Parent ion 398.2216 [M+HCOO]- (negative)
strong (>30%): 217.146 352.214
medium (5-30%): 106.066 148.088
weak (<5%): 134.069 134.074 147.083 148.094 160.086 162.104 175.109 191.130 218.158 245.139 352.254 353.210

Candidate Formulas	C16H35NO5S (-0.6 ppm), C15H33FN3O3P (-2.7 ppm), C20H27N5O (+5.2 ppm), C15H27F4N5 (+8.9 ppm), C16H36ClN3OS (-9.5 ppm); 24 CHNOPSFCl formulas within 10 ppm
Formula	C20H27N5O
Precursor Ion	C21H28N5O3-
Smiles	C1CC1c1nc(C2CCN(C(C)C(=O)N(C)c3ccccc3)CC2)n[nH]1
Instrument	Bruker timsTOF Pro 2
Collision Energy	20/40/60 eV combined
Ccs	283.3
